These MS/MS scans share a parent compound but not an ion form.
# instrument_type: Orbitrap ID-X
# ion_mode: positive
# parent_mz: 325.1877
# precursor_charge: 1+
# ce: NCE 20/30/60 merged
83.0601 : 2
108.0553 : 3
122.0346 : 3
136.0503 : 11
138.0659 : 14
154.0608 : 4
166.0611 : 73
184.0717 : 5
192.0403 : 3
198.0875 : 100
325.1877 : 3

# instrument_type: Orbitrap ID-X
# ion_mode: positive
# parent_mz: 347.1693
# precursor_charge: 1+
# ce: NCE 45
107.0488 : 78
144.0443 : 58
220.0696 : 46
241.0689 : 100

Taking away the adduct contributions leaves 324.1804 from 325.1877 as [M+H]+, 324.1801 from 347.1693 as [M+Na]+.
formula: C15H24N4O4
fragments: from the [M+Na]+ precursor, 241.0689 C10H10N4NaO2+, 220.0696 C8H11N3NaO3+
smiles: COC(=O)c1c(NC(=O)NCCCC(C)C)nc2n1CCOC2
